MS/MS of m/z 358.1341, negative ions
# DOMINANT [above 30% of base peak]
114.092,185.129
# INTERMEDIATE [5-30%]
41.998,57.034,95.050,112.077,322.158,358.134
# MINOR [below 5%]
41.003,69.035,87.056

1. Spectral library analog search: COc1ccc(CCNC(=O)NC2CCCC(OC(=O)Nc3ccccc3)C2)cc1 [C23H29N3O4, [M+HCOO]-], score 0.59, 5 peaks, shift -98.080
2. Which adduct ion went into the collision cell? [M+Cl]-
3. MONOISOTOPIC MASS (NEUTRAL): 323.1645
4. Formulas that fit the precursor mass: C16H22FN3O3 (+0.6 ppm), C17H26NO3P (-1.0 ppm), C19H21N3O2 (+4.1 ppm); 14 CHNOPSFCl formulas within 5 ppm
5. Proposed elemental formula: C16H22FN3O3
6. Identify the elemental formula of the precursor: C16H22ClFN3O3-
7. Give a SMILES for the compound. CCNC(=O)NC1CCCC(OC(=O)Nc2ccc(F)cc2)C1
8. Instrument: Orbitrap ID-X, MSn scans merged into one pseudo-MS2
9. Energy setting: stepped or merged NCE 20/30/40/60
